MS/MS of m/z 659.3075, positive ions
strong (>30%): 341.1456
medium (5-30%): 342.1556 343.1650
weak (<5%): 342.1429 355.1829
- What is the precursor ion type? [2M+Na]+
- What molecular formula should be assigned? C17H22N2O4
- Which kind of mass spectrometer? Bruker timsTOF Pro 2
- Energy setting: 20 eV
- CCS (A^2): 257.1
